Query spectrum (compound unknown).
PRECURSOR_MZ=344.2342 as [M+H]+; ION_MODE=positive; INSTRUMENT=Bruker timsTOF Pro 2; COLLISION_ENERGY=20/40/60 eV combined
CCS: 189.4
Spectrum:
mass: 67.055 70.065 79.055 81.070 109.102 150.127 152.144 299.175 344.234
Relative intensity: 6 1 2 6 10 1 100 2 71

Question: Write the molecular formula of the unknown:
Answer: C20H29N3O2
Question: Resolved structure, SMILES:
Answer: CN(C)C(=O)c1cccc(NC(=O)CN2CCC3(CCCCC3)C2)c1
Question: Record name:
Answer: 3-(2-{2-azaspiro[4.5]decan-2-yl}acetamido)-N,N-dimethylbenzamide
